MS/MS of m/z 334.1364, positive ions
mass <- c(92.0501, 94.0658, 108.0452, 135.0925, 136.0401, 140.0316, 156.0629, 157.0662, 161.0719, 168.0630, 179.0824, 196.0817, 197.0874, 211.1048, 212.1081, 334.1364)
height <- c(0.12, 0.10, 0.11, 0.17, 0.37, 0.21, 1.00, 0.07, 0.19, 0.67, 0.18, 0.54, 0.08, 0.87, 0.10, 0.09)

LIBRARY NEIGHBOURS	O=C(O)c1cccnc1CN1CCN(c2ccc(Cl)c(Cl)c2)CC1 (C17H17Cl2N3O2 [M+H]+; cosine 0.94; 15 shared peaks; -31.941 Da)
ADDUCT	[M+H]+
NEUTRAL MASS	333.1289
FORMULA	C17H17F2N3O2
PRECURSOR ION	C17H18F2N3O2+
FRAGMENTS	211.1048 C11H13F2N2+, 168.0630 C9H8F2N+, 156.0629 C8H8F2N+
GROUPS	carboxylic acid, tertiary amine, aniline nitrogen, benzene ring, pyridine, piperazine, aryl fluoride
SMILES	O=C(O)c1cccnc1CN1CCN(c2cc(F)ccc2F)CC1
INSTRUMENT	Bruker timsTOF Pro 2
COLLISION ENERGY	40 eV
CCS	176.8
